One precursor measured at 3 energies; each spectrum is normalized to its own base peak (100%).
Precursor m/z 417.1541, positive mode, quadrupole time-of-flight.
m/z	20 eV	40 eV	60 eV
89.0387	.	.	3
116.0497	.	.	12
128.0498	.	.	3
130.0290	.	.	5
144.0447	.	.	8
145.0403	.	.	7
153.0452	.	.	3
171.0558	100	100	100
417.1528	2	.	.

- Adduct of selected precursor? [M+H]+
- Main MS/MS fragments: 171.0558 C10H7N2O+; 116.0497 C8H6N+
- So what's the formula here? C21H19F3N4O2
- Annotated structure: CN(Cc1ccc(C(=O)NCC(F)(F)F)cc1)C(=O)c1ccccc1-n1cccn1
